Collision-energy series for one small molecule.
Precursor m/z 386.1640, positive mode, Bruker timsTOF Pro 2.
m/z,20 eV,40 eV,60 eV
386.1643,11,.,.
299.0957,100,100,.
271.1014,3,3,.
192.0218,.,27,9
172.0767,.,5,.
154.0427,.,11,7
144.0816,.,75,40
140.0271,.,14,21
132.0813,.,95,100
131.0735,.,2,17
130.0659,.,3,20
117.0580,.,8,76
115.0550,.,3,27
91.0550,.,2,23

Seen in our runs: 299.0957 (C17H16ClN2O+) tops the low-energy scan, 132.0813 (C9H10N+) tops the high-energy scan.
{"adduct": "[M+H]+", "fragments": "299.0957 C17H16ClN2O+; 192.0218 C10H7ClNO+; 154.0427 C8H9ClN+; 144.0816 C10H10N+; 140.0271 C7H7ClN+; 132.0813 C9H10N+; 131.0735 C9H9N+; 130.0659 C9H8N+", "formula": "C21H24ClN3O2", "smiles": "O=C1C(Nc2ccccc2CN2CCOCC2)CCN1c1ccc(Cl)cc1"}
